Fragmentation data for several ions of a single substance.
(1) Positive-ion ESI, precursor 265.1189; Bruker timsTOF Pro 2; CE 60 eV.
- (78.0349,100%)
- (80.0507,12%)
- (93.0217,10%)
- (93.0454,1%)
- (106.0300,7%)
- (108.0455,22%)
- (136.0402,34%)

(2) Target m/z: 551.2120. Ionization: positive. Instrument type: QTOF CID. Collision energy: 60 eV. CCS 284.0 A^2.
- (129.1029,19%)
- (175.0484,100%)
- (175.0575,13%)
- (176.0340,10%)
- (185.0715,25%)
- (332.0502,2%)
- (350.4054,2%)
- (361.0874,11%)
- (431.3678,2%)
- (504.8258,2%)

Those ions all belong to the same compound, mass 264.1116 from 265.1189 as [M+H]+, 264.1114 from 551.2120 as [2M+Na]+.
Molecular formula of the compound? C13H16N2O4
Which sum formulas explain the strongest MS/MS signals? from the [M+H]+ precursor, 136.0402 C7H6NO2+; 108.0455 C6H6NO+; 93.0217 C5H3NO+; 80.0507 C5H6N+; 78.0349 C5H4N+
Annotated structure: COc1ncccc1C(=O)NC(C)(C(=O)O)C1CC1
